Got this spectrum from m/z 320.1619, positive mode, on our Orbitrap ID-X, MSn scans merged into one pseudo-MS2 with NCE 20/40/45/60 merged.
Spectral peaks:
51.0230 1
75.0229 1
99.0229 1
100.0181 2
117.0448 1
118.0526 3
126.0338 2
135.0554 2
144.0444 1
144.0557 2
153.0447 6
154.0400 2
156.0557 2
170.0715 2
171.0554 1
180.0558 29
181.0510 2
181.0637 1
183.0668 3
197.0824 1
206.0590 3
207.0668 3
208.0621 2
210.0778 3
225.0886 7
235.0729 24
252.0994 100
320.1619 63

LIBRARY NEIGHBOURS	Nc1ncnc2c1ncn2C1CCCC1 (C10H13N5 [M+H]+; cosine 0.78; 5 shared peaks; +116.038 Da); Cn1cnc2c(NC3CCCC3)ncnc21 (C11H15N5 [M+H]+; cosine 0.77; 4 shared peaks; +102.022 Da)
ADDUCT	[M+H]+
FORMULA	C17H17N7
FRAGMENTS	252.0994 C12H10N7+; 235.0729 C12H7N6+
CLASS	Organoheterocyclic compounds > Pyridines and derivatives > Pyrazolylpyridines
SMILES	Nc1ncnc2c1c(-c1cnc3[nH]ccc3c1)nn2C1CCCC1
